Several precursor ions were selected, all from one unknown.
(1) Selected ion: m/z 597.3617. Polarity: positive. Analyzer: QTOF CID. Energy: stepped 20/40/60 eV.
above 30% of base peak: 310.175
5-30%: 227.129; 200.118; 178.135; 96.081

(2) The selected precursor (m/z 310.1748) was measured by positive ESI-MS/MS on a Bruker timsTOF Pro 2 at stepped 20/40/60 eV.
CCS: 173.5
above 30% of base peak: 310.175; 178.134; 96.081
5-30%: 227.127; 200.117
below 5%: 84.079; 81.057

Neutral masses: 287.1862 from 597.3617 as [2M+Na]+, 287.1856 from 310.1748 as [M+Na]+.
- Elemental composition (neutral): C14H21N7
- Assigned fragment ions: from the [M+Na]+ precursor, 200.117 C10H15N3Na+, 178.134 C10H16N3+, 96.081 C6H10N+
- Structure, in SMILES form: Cc1cnn(CC2CCCN2Cc2nnnn2C2CC2)c1
